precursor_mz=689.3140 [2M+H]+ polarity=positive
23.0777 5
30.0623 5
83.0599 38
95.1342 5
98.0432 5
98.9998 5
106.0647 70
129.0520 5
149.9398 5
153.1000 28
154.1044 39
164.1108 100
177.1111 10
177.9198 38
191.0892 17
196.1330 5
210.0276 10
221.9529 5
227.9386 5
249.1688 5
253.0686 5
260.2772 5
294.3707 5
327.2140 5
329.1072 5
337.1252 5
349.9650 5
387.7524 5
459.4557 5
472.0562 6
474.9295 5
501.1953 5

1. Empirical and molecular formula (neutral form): C19H21FN2O3
2. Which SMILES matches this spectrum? O=C(Nc1ccc(CNC(=O)c2ccc(F)c(OC)c2)cc1)C(C)C
3. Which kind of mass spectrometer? Bruker timsTOF Pro 2
4. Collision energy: 60 eV
5. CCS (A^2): 241.1
